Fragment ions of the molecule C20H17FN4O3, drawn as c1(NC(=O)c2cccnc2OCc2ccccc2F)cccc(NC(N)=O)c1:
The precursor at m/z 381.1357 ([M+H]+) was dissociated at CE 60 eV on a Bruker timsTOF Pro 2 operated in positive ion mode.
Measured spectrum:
Big peaks, 30-100%: [83.0289 109.0451 122.0246]
Mid-size peaks, 5-30%: [94.0296 180.0815]
Small peaks, 0-5%: [147.0582 203.0160]
Collision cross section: 268.4
